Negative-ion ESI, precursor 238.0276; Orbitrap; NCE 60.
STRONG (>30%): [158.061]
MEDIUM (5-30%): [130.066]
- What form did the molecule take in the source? [M-H]-
- Exact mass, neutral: 239.0349
- Which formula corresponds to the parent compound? C11H10ClNO3
- Main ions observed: 158.061 C10H8NO-
- Degree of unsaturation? 7
- What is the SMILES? Clc1ccc(C(=O)O)cc1N1CCCC1=O
